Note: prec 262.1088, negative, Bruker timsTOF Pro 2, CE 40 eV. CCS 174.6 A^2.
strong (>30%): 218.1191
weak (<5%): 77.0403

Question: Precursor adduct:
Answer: [M-H]-
Question: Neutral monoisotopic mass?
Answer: 263.1158
Question: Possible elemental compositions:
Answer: C14H17NO4 (+1.2 ppm), C11H18FNO5 (-3.1 ppm), C9H18ClN5O2 (+4.5 ppm), C9H17F4NO3 (+6.2 ppm), C7H14FN7O3 (+7.1 ppm); 14 CHNOPSFCl formulas within 10 ppm
Question: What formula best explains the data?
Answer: C14H17NO4
Question: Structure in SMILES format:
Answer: CC1(CNC(=O)c2ccc(C(=O)O)cc2)CCOC1
Question: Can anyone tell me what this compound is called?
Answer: 4-{[(3-methyloxolan-3-yl)methyl]carbamoyl}benzoic acid
